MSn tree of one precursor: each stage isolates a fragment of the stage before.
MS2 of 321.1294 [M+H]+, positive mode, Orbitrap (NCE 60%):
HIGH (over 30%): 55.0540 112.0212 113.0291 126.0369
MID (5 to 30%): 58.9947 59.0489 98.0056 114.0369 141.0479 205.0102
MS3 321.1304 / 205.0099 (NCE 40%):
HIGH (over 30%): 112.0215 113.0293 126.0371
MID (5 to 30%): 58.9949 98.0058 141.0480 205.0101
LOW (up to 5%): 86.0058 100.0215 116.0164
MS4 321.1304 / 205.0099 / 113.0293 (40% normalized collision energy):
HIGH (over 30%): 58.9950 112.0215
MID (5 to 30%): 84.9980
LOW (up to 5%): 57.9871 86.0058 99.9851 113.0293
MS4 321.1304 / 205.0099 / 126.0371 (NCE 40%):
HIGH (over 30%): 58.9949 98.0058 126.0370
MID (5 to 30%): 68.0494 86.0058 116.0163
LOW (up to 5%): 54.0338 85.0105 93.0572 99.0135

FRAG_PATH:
C13H25N2O3S2+, minus C7H16O gives C6H9N2O2S2+, minus CH2NO2S gives C5H7NS+
C13H25N2O3S2+, minus C7H16O gives C6H9N2O2S2+, minus HNO2S gives C6H8NS+
1. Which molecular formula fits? C13H24N2O3S2
2. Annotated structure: CC(C)OC(C)(C)CS(=O)(=O)NCC(C)c1nccs1
